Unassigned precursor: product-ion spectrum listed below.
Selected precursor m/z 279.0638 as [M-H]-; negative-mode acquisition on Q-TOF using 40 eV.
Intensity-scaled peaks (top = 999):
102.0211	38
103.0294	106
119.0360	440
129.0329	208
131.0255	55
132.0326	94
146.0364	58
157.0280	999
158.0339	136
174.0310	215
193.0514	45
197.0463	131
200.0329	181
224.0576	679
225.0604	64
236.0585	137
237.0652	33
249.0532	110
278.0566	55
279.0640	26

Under [M-H]-, neutral M equals 279.0638 + 1.0073 = 280.0711 Da.
Mass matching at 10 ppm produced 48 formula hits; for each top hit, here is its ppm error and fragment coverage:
C13H8N6O2 +0.7 ppm, 98%
C10H9FN6O3 -3.4 ppm, 98%
C11H13N4O3P -5.2 ppm, 94%
C8H8F4N6O +5.4 ppm, 98%
Tied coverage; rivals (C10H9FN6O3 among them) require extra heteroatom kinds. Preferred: C13H8N6O2, +0.7 ppm, RDBE 13.
Formulas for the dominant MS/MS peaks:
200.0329 C9H4N4O2-, loss of C4H3N2
131.0255 C7H3N2O-, loss of C6H4N4O
119.0360 C5H3N4-, loss of C8H4N2O2
103.0294 C6H3N2-, loss of C7H4N4O2
Substructure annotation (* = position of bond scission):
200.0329 *c1noc(-c2cccc3[nH]c(=O)[nH]c23)n1
131.0255 *c1cccc2[nH]c(=O)[nH]c12
Correct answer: O=c1[nH]c2cccc(-c3nc(-c4ccncn4)no3)c2[nH]1 with formula C13H8N6O2
